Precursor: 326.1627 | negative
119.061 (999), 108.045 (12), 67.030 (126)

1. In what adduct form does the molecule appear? [M-H]-
2. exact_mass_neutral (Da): 327.1695
3. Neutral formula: C17H21N5O2
4. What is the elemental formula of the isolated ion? C17H20N5O2-
5. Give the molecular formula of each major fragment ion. 119.061 C7H7N2-, 67.030 C3H3N2-
6. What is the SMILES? O=C(NC1CC(Cn2cccn2)CC1O)c1cnc(C2CC2)nc1
7. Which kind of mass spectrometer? Bruker timsTOF Pro 2
8. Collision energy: 60 eV
9. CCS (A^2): 185.7
